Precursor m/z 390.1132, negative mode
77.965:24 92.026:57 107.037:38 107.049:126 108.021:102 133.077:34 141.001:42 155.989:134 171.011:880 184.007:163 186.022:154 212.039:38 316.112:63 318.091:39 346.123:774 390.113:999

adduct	[M-H]-
neutral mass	391.1202
formula	C18H21N3O5S
groups	carboxylic acid, methoxy, tertiary amine, sulfonamide, benzene ring, pyridine, piperazine
smiles	COc1ccc(S(=O)(=O)N2CCN(Cc3ncccc3C(=O)O)CC2)cc1
instrument	Bruker timsTOF Pro 2
collision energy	20/40/60 eV combined
ccs	204.2
